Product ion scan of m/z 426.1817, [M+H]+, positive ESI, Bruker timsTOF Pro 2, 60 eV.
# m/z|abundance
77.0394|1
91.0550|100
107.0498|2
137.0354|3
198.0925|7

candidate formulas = C26H23N3O3 (+1.1 ppm), C10H29ClFN9O4S (+2.0 ppm), C16H21F2N9O3 (+2.1 ppm), C15H29ClFN7O2S (-7.5 ppm); 144 CHNOPSFCl formulas within 10 ppm
formula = C26H23N3O3
fragments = 198.0925 C13H12NO+; 137.0354 C6H5N2O2+; 91.0550 C7H7+
groups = amide; benzene ring
smiles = Cn1nc(C(=O)N(Cc2ccc(OCc3ccccc3)cc2)c2ccccc2)ccc1=O
